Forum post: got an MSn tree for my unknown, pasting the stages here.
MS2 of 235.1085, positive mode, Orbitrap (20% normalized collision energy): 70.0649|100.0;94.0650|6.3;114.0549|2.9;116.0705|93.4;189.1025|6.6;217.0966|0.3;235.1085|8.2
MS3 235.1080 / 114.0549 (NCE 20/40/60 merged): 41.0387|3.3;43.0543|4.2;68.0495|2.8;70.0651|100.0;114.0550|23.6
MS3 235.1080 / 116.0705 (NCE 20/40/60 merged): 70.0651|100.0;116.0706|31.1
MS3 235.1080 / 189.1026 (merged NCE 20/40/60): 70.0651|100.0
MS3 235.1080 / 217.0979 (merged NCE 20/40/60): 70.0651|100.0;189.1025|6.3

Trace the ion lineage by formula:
C12H15N2O3+, minus C7H7NO gives C5H8NO2+
C12H15N2O3+, minus C7H5NO gives C5H10NO2+
C12H15N2O3+, minus CH2O2 gives C11H13N2O+
C12H15N2O3+, minus H2O gives C12H13N2O2+
Adduct: [M+H]+
Formula: C12H14N2O3
Smiles: O=C(O)C1CCCN1C(=O)Nc1ccccc1
Name: 1-(Phenylcarbamoyl)proline
